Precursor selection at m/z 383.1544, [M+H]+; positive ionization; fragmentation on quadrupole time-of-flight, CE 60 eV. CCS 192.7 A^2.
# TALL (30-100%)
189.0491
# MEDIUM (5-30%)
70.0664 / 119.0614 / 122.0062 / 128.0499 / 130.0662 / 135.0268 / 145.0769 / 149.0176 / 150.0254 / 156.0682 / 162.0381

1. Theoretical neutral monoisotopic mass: 382.1463
2. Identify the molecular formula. C20H22N4O2S
3. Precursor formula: C20H23N4O2S+
4. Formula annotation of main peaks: 189.0491 C10H9N2S+, 150.0254 C7H6N2S+, 149.0176 C7H5N2S+, 145.0769 C9H9N2+, 119.0614 C7H7N2+
5. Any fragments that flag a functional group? 70.0664 = pyrrolinium (proline/pyrrolidine immonium)
6. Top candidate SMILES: O=C(NCc1ccco1)C1CCCN1Cc1csc(Nc2ccccc2)n1
